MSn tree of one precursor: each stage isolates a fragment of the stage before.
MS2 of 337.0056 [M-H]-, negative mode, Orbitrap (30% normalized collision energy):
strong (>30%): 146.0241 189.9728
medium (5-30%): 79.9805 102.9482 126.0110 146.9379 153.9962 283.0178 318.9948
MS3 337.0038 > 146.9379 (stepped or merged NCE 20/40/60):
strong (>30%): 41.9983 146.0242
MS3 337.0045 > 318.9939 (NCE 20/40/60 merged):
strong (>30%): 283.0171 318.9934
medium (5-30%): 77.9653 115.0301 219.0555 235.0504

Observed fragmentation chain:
C14H10ClN2O4S- -(H2O)-> C14H8ClN2O3S-
FORMULA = C14H11ClN2O4S
SMILES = c1cccc2c1C(O)(c1ccc(Cl)c(S(N)(=O)=O)c1)NC2=O
NAME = chlorthalidone
